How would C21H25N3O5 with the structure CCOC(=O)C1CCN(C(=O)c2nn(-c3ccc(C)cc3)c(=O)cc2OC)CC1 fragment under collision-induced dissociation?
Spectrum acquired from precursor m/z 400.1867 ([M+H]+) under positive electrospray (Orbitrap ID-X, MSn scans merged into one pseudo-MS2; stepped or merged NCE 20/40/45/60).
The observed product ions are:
51.0229 40
56.0493 44
63.0228 44
65.0384 468
66.0463 53
67.0538 99
69.0694 29
81.0697 42
84.0804 135
91.0540 665
94.0412 147
109.0645 294
110.0596 47
119.0600 817
128.0702 90
156.1015 40
243.0764 239
261.0870 98
354.1446 26
400.1865 999
